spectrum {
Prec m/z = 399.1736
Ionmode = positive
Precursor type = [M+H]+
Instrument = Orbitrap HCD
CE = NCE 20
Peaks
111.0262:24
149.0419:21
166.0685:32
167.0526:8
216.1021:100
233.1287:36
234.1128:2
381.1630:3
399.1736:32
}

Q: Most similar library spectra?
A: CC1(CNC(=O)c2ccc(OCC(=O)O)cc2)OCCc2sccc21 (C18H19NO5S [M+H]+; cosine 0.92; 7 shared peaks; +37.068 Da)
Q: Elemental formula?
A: C22H26N2O3S
Q: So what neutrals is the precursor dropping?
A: H2O (water) to 381.1630
Q: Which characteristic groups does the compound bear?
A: amide; lactam; benzene ring; thiophene
Q: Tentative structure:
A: CC1(CNC(=O)c2ccc(CN3CCCCC3=O)cc2)OCCc2sccc21
